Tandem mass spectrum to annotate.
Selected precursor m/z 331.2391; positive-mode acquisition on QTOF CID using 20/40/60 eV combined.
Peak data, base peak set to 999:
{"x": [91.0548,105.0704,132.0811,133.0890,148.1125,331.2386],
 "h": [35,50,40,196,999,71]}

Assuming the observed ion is [M+H]+, M is 331.2391 - 1.0073 = 330.2318 Da.
10 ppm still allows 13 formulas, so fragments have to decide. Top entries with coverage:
C13H30N8S +1.2 ppm, 97%
C20H30N2O2 +3.3 ppm, 100%
C15H28F2N6 -7.7 ppm, 97%
C13H27FN8O +8.0 ppm, 97%
Fragment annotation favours C20H30N2O2, with a +3.3 ppm error and RDBE of 7.
Working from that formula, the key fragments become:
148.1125 C10H14N+, loss of C10H17NO2
133.0890 C9H11N+, loss of C11H20NO2
132.0811 C9H10N+, loss of C11H21NO2
105.0704 C8H9+, loss of C12H22N2O2
91.0548 C7H7+, loss of C13H24N2O2; benzyl/tropylium
Which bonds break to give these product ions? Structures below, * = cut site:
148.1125 *C(Cc1ccccc1)N(C)C
105.0704 *C(*)Cc1ccccc1
91.0548 *Cc1ccccc1
Taken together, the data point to 2-(dimethylamino)-1-{2-ethoxy-6-azaspiro[3.4]octan-6-yl}-3-phenylpropan-1-one (C20H30N2O2; CCOC1CC2(CCN(C(=O)C(Cc3ccccc3)N(C)C)C2)C1).
